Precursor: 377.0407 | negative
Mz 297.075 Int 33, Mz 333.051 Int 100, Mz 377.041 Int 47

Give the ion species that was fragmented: [M-H]-
Formula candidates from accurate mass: C21H15O3PS (+0.1 ppm), C15H14F3O6P (-0.1 ppm), C14H19ClN2O4S2 (+1.3 ppm), C23H10N2O2S (+4.4 ppm), C19H10F4O4 (-9.4 ppm); 195 CHNOPSFCl formulas within 10 ppm
Chemical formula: C14H19ClN2O4S2
Peak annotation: 333.051 C13H18ClN2O2S2-; 297.075 C13H17N2O2S2-
2D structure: O=C(O)C(C1CC1)N1CCCN(S(=O)(=O)c2ccc(Cl)s2)CC1
Instrument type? Bruker timsTOF Pro 2
CE: 20 eV
CCS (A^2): 179.4
